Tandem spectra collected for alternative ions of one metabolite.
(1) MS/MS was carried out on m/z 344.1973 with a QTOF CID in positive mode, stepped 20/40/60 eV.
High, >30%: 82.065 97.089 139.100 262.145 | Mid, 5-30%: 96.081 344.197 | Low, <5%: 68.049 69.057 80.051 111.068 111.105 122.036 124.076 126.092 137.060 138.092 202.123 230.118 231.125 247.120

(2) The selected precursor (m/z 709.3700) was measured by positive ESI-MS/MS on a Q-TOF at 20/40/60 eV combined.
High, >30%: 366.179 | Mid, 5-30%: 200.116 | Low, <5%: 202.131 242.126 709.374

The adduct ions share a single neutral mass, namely 343.1900 from 344.1973 as [M+H]+, 343.1904 from 709.3700 as [2M+Na]+.
formula	C19H25N3O3
fragments	from the [2M+Na]+ precursor, 366.179 C19H25N3NaO3+, 202.131 C10H17N3Na+, 200.116 C10H15N3Na+
name	2-(2-methoxyphenoxy)-1-{2-[(4-methyl-1H-pyrazol-1-yl)methyl]piperidin-1-yl}ethan-1-one
smiles	COc1ccccc1OCC(=O)N1CCCCC1Cn1cc(C)cn1
